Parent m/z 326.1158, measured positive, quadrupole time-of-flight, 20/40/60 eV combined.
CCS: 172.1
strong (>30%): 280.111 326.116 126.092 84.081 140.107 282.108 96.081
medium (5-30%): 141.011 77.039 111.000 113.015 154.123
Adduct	[M+H]+
Formula	C16H20ClNO4
Smiles	O=C(O)CCC1CCCN(C(=O)COc2ccccc2Cl)C1
